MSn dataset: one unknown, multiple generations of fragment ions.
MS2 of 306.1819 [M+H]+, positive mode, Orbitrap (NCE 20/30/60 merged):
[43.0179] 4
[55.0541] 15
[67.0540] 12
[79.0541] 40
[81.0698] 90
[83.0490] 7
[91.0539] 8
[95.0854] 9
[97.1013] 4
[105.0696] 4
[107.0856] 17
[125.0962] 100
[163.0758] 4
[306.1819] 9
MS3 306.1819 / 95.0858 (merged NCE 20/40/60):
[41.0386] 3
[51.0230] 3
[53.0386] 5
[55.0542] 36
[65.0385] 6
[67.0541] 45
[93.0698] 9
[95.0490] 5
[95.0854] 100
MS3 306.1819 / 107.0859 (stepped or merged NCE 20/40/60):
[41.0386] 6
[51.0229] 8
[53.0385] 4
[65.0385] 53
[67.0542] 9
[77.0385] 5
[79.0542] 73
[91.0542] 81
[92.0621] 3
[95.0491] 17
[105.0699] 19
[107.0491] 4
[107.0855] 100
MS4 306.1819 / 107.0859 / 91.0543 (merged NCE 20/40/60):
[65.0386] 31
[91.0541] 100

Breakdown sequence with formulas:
C16H24N3O3+, minus C9H13N3O3 gives C7H11+
C16H24N3O3+, minus C8H13N3O3 gives C8H11+, minus CH4 gives C7H7+
Formula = C16H23N3O3
Smiles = C=CCC1(C(=O)N2CCC(c3nc(C)no3)C2)CCOCC1
